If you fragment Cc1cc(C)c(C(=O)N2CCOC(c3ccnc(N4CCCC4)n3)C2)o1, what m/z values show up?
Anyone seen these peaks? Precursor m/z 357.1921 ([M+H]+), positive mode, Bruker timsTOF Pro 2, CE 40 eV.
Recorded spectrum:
**Strong [30-100%]** 123.0450; 166.0873; 192.1140
**Medium [5-30%]** 150.0671; 261.1342
**Weak [0-5%]** 190.0982; 122.0608; 164.1187
CCS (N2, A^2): 189.0
